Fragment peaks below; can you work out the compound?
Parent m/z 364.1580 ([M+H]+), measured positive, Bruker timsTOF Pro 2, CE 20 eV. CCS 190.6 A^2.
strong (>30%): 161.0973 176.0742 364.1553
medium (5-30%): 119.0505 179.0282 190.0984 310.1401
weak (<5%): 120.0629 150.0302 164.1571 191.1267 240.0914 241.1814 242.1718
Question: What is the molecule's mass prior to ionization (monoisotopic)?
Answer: 363.1504
Question: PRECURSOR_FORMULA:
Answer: C19H26NO4S+
Question: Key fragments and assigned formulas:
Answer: 190.0984 C12H14O2+; 176.0742 C7H14NO2S+; 161.0973 C11H13O+; 119.0505 C8H7O+
Question: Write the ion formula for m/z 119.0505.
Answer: C8H7O+
Question: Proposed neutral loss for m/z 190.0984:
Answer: C7H12NO2S
Question: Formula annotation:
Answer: C19H25NO4S
Question: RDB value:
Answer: 8
Question: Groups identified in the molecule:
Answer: amide; benzene ring
Question: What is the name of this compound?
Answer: N-(1,1-dioxo-1lambda6-thiolan-3-yl)-2,2-dimethyl-N-(prop-2-en-1-yl)-3,4-dihydro-2H-1-benzopyran-4-carboxamide
Question: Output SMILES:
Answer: S1(=O)(=O)CCC(N(CC=C)C(=O)C2CC(C)(C)Oc3ccccc32)C1
